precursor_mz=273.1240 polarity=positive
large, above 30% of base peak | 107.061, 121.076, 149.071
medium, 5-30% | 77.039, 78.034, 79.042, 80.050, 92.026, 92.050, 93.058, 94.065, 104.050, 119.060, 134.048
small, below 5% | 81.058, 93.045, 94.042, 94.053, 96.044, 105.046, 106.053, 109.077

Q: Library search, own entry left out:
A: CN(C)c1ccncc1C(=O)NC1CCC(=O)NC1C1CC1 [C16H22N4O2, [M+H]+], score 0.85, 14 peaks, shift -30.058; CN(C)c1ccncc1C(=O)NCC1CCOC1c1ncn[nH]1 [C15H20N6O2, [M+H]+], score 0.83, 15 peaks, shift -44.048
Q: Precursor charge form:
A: [M+H]+
Q: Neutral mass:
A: 272.1161
Q: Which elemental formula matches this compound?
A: C15H16N2O3
Q: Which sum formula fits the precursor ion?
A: C15H17N2O3+
Q: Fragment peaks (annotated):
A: 149.071 C8H9N2O+, 134.048 C7H6N2O+, 121.076 C7H9N2+, 119.060 C7H7N2+, 107.061 C6H7N2+, 80.050 C5H6N+, 79.042 C5H5N+, 77.039 C6H5+
Q: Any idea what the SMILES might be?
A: COc1cccc(OCC(=O)N(C)c2cccnc2)c1
Q: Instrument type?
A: Bruker timsTOF Pro 2
Q: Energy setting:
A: 60 eV
Q: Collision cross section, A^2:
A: 165.3
